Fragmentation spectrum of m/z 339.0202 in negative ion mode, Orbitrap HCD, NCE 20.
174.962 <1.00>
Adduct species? [M-H]-. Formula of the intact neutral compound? C14H13ClN2O4S. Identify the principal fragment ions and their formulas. 174.962 C6H4ClO2S-. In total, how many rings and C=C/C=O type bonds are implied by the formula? 9. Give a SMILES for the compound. O=C(O)CN(Cc1ccccn1)S(=O)(=O)c1cccc(Cl)c1.
